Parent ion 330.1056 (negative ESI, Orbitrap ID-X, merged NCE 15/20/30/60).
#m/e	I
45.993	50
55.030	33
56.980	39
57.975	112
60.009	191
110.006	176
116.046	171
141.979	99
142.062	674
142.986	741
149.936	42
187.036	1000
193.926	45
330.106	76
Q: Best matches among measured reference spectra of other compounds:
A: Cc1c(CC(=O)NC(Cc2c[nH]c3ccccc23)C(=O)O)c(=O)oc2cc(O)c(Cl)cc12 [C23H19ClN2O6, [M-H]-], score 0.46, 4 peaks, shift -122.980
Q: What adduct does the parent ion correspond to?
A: [M-H]-
Q: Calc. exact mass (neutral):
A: 331.1137
Q: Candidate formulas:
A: C14H19ClF5N (+0.8 ppm), C11H23ClFN3O3S (-1.2 ppm), C12H16ClF2N7 (+1.5 ppm), C12H21N5O2S2 (-2.4 ppm), C10H21NO11 (+4.3 ppm); 34 CHNOPSFCl formulas within 5 ppm
Q: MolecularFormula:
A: C12H21N5O2S2
Q: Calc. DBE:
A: 5
Q: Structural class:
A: Azoles / Thiazoles
Q: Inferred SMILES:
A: CNC(=C[N+](=O)[O-])NCCSCc1csc(CN(C)C)n1
Q: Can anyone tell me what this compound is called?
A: Axid Ar
